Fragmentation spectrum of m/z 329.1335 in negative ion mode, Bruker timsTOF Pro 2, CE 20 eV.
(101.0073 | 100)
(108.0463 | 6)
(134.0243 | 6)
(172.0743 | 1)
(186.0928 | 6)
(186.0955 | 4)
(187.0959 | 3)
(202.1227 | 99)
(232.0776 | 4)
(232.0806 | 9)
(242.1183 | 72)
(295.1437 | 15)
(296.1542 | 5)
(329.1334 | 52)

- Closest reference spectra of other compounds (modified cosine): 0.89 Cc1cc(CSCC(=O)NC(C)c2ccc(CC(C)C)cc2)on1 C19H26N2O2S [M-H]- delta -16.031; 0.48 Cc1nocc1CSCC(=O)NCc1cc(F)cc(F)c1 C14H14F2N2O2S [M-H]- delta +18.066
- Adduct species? [M-H]-
- Provide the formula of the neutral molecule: C18H22N2O2S
- Formula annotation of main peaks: 232.0806 C13H14NOS-, 202.1227 C13H16NO-, 108.0463 C6H6NO-
- Elucidated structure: Cc1ccc(C(NC(=O)CSCc2cc(C)no2)C2CC2)cc1
